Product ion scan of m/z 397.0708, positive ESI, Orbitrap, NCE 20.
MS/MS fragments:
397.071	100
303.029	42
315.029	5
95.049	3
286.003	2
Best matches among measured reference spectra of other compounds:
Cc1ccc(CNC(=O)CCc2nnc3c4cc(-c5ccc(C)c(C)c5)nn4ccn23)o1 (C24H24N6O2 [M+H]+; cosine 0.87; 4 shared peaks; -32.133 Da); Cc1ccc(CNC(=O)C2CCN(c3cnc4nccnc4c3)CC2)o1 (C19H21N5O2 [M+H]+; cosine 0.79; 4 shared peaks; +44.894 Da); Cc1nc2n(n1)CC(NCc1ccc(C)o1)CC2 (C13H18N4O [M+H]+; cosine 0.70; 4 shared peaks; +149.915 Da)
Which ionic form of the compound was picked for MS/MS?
[M+H]+
Which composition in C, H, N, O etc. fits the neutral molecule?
C17H20N2O3S3
MS2 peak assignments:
315.029 C12H15N2O2S3+; 303.029 C11H15N2O2S3+; 95.049 C6H7O+
What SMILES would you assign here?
Cc1ccc(CNS(=O)(=O)c2cc(-c3nc(C(C)(C)C)cs3)cs2)o1
